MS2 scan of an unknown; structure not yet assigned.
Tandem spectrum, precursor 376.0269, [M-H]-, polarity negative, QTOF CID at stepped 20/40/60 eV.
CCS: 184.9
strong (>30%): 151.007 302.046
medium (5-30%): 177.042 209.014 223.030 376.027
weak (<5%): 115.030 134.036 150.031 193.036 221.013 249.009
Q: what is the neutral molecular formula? C15H12ClN5O3S. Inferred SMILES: Cc1nc2c(=O)[nH]c(SCC(=O)Nc3ccc(Cl)cc3)nc2nc1O.
